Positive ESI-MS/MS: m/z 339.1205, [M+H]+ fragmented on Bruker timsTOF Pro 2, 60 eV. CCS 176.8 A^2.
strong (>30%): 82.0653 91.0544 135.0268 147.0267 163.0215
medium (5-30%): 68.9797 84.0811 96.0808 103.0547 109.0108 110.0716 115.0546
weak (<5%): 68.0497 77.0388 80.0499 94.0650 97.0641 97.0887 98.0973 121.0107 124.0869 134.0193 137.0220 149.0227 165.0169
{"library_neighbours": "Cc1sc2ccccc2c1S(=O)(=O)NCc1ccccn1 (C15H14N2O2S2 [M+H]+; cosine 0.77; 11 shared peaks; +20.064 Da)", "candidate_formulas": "C16H22N2O2S2 (+2.8 ppm), C15H24ClFO3S (+4.0 ppm), C10H15N10O2P (+4.5 ppm); 79 CHNOPSFCl formulas within 10 ppm", "formula": "C16H22N2O2S2", "precursor_ion": "C16H23N2O2S2+", "fragments": "147.0267 C9H7S+; 135.0268 C8H7S+; 82.0653 C5H8N+", "groups": "secondary amine; sulfonamide; benzene ring; piperidine; thiophene", "smiles": "CNCC1CCCN(S(=O)(=O)c2c(C)sc3ccccc23)C1", "name": "methyl({1-[(2-methyl-1-benzothiophen-3-yl)sulfonyl]piperidin-3-yl}methyl)amine"}
